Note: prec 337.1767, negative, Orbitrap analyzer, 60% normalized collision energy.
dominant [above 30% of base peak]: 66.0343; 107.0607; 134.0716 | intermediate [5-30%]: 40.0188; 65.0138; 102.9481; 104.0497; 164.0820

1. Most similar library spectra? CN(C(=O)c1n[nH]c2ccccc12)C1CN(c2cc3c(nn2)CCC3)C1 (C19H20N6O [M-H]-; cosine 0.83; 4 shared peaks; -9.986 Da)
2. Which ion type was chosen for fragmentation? [M-H]-
3. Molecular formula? C18H22N6O
4. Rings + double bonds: 11
5. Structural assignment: CN(C(=O)c1cc(C2CC2)[nH]n1)C1CN(c2cc3c(nn2)CCC3)C1
